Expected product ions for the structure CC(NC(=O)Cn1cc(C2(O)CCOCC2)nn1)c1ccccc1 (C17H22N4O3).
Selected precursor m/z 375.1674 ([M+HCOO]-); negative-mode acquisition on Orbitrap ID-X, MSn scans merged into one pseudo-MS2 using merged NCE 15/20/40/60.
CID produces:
41.9983 9 CNO- | 44.9978 8 | 94.0662 11 | 97.0407 7 | 136.0768 7 C8H10NO- | 201.1034 8 | 253.1347 46 | 329.1623 100 C17H21N4O3-
